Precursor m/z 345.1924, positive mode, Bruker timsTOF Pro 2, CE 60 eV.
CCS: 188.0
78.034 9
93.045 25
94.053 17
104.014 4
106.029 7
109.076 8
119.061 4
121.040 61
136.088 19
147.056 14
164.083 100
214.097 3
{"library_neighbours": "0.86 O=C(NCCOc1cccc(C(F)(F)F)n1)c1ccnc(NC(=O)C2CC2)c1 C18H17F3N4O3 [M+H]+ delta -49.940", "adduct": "[M+H]+", "neutral_mass": "344.1848", "formula": "C18H24N4O3", "fragments": "164.083 C8H10N3O+, 121.040 C6H5N2O+, 93.045 C5H5N2+", "smiles": "CC(C)CC1C(=O)NCCN1C(=O)c1ccnc(NC(=O)C2CC2)c1", "name": "N-{4-[2-(2-methylpropyl)-3-oxopiperazine-1-carbonyl]pyridin-2-yl}cyclopropanecarboxamide"}
